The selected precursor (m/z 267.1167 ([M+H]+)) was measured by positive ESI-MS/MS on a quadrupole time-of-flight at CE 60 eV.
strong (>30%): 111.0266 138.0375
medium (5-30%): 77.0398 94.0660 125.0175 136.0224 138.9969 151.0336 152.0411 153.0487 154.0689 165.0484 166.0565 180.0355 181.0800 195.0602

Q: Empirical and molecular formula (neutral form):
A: C13H18N2O2S
Q: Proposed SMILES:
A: CC1(C(=O)Nc2nc3c(s2)CCC3(C)C)COC1
Q: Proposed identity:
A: N-{4,4-dimethyl-4H,5H,6H-cyclopenta[d][1,3]thiazol-2-yl}-3-methyloxetane-3-carboxamide
